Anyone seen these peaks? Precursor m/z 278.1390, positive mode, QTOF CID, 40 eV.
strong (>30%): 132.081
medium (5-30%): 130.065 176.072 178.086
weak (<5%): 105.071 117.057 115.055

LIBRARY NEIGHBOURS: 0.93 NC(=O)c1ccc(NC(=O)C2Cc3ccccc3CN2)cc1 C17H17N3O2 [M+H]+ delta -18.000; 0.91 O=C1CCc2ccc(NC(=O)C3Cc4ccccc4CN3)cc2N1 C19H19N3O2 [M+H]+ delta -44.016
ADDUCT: [M+H]+
NEUTRAL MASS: 277.1314
FORMULA: C15H19NO4
FRAGMENTS: 178.086 C10H12NO2+; 176.072 C10H10NO2+; 132.081 C9H10N+; 130.065 C9H8N+
SMILES: COC(C)CC(=O)N1Cc2ccccc2CC1C(=O)O
